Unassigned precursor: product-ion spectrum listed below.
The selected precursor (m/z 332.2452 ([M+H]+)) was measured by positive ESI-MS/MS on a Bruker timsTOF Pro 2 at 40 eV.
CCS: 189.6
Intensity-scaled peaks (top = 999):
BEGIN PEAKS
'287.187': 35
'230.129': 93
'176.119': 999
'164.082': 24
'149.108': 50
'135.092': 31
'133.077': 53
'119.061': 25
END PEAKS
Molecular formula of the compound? C18H29N5O. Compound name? N-[2-cyclopropyl-2-(dimethylamino)ethyl]-6-(4-methylpiperazin-1-yl)pyridine-2-carboxamide. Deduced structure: CN1CCN(c2cccc(C(=O)NCC(C3CC3)N(C)C)n2)CC1.
